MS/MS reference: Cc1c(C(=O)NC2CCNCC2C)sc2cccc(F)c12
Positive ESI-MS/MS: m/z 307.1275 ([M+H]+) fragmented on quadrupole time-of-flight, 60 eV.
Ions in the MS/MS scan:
{101.0393, 5}, {121.0459, 7}, {133.0455, 9}, {145.0115, 34}, {165.0177, 100} [C9H6FS+], {193.0127, 38} [C10H6FOS+]
CCS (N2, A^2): 174.4
